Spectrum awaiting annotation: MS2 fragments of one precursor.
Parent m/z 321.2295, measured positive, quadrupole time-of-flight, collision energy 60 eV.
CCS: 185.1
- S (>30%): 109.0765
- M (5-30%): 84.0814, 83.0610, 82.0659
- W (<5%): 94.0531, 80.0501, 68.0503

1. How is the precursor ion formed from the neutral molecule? [M+H]+
2. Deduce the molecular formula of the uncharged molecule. C17H28N4O2
3. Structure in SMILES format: CC(NC(=O)N1CCC(OC2CCCC2)CC1)c1ccn(C)n1
